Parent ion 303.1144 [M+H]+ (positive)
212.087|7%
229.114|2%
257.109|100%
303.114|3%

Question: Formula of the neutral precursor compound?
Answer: C16H15FN2O3
Question: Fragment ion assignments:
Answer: 257.109 C15H14FN2O+
Question: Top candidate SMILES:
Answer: O=C(NCCCc1cccc(F)c1)c1ccnc(C(=O)O)c1
Question: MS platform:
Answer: Orbitrap ID-X
Question: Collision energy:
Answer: NCE 30
